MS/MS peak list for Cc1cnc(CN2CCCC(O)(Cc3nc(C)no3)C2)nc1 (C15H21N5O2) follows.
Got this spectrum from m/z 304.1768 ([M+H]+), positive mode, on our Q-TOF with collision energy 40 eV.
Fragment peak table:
202.1346 100 C12H16N3+
109.0763 29 C6H9N2+
94.0653 19 C6H8N+
108.0685 18 C6H8N2+
136.0875 17 C7H10N3+
99.0681 17
206.1295 12 C11H16N3O+
107.0609 11 C6H7N2+
200.1188 10 C12H14N3+
95.0729 10 C6H9N+
217.1452 9
120.0449 9 C7H6NO+
82.0651 7 C5H8N+
176.1194 7 C10H14N3+
112.0759 6 C6H10NO+
138.0796 6
185.1069 5 C12H13N2+
121.0519 5
150.1027 5 C8H12N3+
137.0716 5 C7H9N2O+
CCS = 171.7
